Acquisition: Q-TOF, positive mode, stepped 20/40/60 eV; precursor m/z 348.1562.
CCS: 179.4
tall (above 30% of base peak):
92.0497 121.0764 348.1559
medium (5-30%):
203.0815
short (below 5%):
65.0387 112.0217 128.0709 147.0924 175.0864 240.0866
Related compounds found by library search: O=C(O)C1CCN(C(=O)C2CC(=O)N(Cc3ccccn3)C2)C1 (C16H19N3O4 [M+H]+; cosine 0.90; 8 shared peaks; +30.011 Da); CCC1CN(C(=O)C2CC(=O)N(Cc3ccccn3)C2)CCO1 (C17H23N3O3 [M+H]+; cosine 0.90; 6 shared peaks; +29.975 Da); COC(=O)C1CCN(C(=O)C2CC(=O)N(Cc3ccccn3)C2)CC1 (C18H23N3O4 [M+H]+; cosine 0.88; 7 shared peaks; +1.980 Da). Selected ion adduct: [M+H]+. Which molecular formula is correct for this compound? C17H21N3O5. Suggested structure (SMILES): O=C(O)CC1CN(C(=O)C2CC(=O)N(Cc3ccccn3)C2)CCO1. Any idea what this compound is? 2-(4-{5-oxo-1-[(pyridin-2-yl)methyl]pyrrolidine-3-carbonyl}morpholin-2-yl)acetic acid.
